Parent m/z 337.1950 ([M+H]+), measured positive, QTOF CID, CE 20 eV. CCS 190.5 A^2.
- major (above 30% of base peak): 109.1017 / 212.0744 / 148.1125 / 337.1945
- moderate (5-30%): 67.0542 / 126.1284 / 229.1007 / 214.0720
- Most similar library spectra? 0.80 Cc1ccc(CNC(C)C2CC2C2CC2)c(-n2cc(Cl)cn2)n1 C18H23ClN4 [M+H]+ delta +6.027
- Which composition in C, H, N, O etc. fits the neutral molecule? C18H28N2O2S
- Identify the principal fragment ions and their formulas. 212.0744 C10H14NO2S+, 148.1125 C10H14N+, 109.1017 C8H13+
- Calc. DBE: 6
- Candidate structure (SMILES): CC(NC1CCC12CCCC2)c1ccc(S(=O)(=O)N(C)C)cc1
